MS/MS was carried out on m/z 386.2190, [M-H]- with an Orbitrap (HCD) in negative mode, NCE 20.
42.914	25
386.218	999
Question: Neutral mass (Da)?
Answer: 387.2270
Question: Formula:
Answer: C20H29N5O3
